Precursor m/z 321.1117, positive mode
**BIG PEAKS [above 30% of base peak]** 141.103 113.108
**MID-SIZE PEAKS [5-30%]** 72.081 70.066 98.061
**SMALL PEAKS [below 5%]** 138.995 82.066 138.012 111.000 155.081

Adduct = [M+H]+
Neutral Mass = 320.1040
Candidate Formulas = C18H18F2OS (-0.7 ppm), C15H17ClN4O2 (+1.3 ppm), C11H15F3N6S (+4.1 ppm); 71 CHNOPSFCl formulas within 10 ppm
Formula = C15H17ClN4O2
Fragments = 141.103 C7H13N2O+; 113.108 C6H13N2+; 98.061 C5H8NO+; 82.066 C5H8N+; 72.081 C4H10N+; 70.066 C4H8N+
Groups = lactam; tertiary amine; benzene ring; aryl chloride
Smiles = CN1CCC(N(C)Cc2noc(-c3cccc(Cl)c3)n2)C1=O
Instrument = Bruker timsTOF Pro 2
Collision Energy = 40 eV
Ccs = 173.0
